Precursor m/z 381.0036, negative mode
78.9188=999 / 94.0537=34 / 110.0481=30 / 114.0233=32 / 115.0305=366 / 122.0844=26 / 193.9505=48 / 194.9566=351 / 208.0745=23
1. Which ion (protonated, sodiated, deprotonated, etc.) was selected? [M-H]-
2. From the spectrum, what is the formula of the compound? C14H15BrN4O2S
3. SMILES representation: CCn1nc(C)c(S(=O)(=O)Nc2cc(Br)ccc2C#N)c1C
4. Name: N-(5-bromo-2-cyanophenyl)-1-ethyl-3,5-dimethyl-1H-pyrazole-4-sulfonamide
5. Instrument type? Bruker timsTOF Pro 2
6. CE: 60 eV
7. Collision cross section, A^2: 175.7
